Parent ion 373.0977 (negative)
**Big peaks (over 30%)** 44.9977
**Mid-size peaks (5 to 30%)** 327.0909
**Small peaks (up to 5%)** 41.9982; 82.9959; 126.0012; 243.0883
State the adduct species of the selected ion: [M+HCOO]-. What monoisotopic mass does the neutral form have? 328.0994. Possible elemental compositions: C16H16N4O2S (+0.3 ppm), C12H19ClF2N2O4 (-2.0 ppm), C15H20O6S (+4.4 ppm); 32 CHNOPSFCl formulas within 5 ppm. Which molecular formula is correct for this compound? C16H16N4O2S. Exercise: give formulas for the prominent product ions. 327.0909 C16H15N4O2S-. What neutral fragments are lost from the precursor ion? CH2O2 (formic acid from the adduct) to 327.0909. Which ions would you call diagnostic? 41.9982 = cyanate. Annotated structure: COc1ccc(Cn2cc(CNC(=O)c3cccs3)nn2)cc1. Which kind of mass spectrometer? Orbitrap ID-X. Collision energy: merged NCE 15/20/60.
